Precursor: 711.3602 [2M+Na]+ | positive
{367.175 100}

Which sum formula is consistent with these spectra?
C18H24N4O3
Major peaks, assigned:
367.175 C18H24N4NaO3+
Instrument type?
Bruker timsTOF Pro 2
CE:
20/40/60 eV combined
Collision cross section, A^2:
265.1
